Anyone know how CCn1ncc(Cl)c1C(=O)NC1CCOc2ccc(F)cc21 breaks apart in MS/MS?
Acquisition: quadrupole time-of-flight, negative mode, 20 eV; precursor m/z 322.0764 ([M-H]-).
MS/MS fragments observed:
100.991	61
102.011	11
111.025	43
129.023	100
164.052	9
192.047	29
294.045	9
322.076	63
